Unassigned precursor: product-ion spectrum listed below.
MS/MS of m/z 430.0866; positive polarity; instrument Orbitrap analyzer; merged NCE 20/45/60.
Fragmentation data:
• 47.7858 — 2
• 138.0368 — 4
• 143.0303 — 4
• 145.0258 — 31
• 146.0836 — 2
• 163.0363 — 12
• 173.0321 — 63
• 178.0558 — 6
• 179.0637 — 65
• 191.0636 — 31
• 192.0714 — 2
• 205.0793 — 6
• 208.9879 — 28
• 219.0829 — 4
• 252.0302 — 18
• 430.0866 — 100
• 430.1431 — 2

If [M+H]+ is correct, the neutral compound is 430.0866 - 1.0073 = 429.0793 Da.
Formula: C18H18F3N3O2S2, +0.2 ppm, RDBE 10 (one of 133 candidates at 5 ppm).
Consistent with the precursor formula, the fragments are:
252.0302 C9H9F3NO2S+, loss of C9H10N2S
208.9879 C7H4F3O2S+, loss of C11H15N3S
205.0793 C11H13N2S+, loss of C7H6F3NO2S
191.0636 C10H11N2S+, loss of C8H8F3NO2S
179.0637 C9H11N2S+, loss of C9H8F3NO2S
178.0558 C9H10N2S+, loss of C9H9F3NO2S
145.0258 C7H4F3+, loss of C11H15N3O2S2
For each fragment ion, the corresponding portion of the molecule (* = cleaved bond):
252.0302 *CCNS(=O)(=O)c1cccc(C(F)(F)F)c1
208.9879 *S(=O)(=O)c1cccc(C(F)(F)F)c1
205.0793 *CCn1nc(C)c(-c2ccsc2)c1C
191.0636 *Cn1nc(C)c(-c2ccsc2)c1C
Assigned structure Cc1nn(CCNS(=O)(=O)c2cccc(C(F)(F)F)c2)c(C)c1-c1ccsc1; molecular formula C18H18F3N3O2S2.
